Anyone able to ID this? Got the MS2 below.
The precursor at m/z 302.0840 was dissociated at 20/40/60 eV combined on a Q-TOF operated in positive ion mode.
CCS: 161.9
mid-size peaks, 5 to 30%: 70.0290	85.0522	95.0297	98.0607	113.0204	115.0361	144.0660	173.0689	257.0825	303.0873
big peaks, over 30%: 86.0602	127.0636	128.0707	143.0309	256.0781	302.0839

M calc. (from [M+H]+): 302.0840 - 1.0073 = 301.0767 Da
Elemental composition C13H13F2NO5 (+1.8 ppm, RDBE 7), picked from 43 formulas within 10 ppm.
Reading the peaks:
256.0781 C12H12F2NO3+, loss of formic acid (or H2O + CO) (CH2O2)
144.0660 C6H10NO3+, loss of C7H4F2O2
143.0309 C7H5F2O+, loss of C6H9NO4
128.0707 C6H10NO2+, loss of C7H4F2O3
127.0636 C6H9NO2+, loss of C7H5F2O3
115.0361 C6H5F2+, loss of C7H9NO5
113.0204 C6H3F2+, loss of C7H11NO5
95.0297 C6H4F+, loss of C7H10FNO5
86.0602 C4H8NO+, loss of C9H6F2O4
On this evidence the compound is 4-[2-(2,4-difluorophenoxy)acetyl]morpholine-2-carboxylic acid (C13H13F2NO5), SMILES O=C(O)C1CN(C(=O)COc2ccc(F)cc2F)CCO1.
